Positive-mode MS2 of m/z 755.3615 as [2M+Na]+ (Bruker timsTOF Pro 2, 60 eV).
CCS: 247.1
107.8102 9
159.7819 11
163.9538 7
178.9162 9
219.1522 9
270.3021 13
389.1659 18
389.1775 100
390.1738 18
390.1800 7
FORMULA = C21H23FN4O
PRECURSOR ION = C42H46F2N8NaO2+
SMILES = O=C(Nc1cnn(-c2cc(C)ccc2C)c1C)c1ccc(N(C)C)cc1F
